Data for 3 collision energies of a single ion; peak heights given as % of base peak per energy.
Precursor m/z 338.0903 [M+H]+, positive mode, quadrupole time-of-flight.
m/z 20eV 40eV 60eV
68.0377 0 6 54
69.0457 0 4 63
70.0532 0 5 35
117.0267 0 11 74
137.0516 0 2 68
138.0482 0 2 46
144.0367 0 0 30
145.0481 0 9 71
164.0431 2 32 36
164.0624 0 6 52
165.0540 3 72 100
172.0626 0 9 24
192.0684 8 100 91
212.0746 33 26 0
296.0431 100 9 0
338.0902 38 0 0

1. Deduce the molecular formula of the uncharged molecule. C11H14F3N5O2S
2. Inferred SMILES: CC(C)n1cc(S(=O)(=O)Nc2cn(C)nc2C(F)(F)F)cn1
